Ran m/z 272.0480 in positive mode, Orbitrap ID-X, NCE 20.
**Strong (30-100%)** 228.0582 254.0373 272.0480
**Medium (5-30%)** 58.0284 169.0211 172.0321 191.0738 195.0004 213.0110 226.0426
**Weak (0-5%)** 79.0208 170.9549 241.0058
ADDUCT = [M+H]+
FORMULA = C12H11ClFNO3
GROUPS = carboxylic acid; lactam; benzene ring; aryl fluoride; aryl chloride
SMILES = CN1C(=O)CC(C(=O)O)C1c1ccc(Cl)c(F)c1
